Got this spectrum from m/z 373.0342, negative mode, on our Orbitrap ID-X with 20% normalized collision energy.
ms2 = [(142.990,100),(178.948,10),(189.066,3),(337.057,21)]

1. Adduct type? [M+Cl]-
2. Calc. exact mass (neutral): 338.0645
3. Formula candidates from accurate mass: C13H14ClF3N2O3 (+0.9 ppm), C9H15F4N2O5P (-2.0 ppm), C17H17ClFO2P (+2.7 ppm), C7H15ClF3N6O2P (+3.9 ppm); 55 CHNOPSFCl formulas within 5 ppm
4. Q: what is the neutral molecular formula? C13H14ClF3N2O3
5. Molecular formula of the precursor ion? C13H14Cl2F3N2O3-
6. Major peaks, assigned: 337.057 C13H13ClF3N2O3-
7. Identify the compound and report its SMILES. N(C(=O)NC(C)CC)C1(C(F)(F)F)Oc2ccc(Cl)cc2O1
8. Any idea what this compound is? N-(sec-butyl)-N'-[5-chloro-2-(trifluoromethyl)-1,3-benzodioxol-2-yl]urea
